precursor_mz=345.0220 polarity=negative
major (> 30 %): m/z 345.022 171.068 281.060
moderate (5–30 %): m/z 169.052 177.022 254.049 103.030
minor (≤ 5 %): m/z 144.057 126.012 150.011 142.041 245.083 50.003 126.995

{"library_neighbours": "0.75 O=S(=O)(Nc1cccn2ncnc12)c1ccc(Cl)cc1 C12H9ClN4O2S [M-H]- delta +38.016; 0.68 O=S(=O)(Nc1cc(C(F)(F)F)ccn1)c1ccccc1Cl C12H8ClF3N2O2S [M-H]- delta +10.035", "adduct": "[M-H]-", "neutral_mass": "346.0291", "formula": "C15H11ClN4O2S", "smiles": "O=S(=O)(Nc1ccc(-c2cncnc2)cn1)c1cccc(Cl)c1", "instrument": "Orbitrap ID-X", "collision_energy": "stepped or merged NCE 20/45/60"}
